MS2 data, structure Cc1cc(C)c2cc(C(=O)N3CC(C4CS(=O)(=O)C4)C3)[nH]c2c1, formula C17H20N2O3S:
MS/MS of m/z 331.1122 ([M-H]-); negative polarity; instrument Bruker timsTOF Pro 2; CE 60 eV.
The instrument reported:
63.963 : 23 <O2S->
143.074 : 330 <C10H9N->
144.082 : 1000 <C10H10N->
169.077 : 59 <C11H9N2->
172.077 : 42 <C11H10NO->
199.087 : 82 <C12H11N2O->
CCS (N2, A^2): 188.0
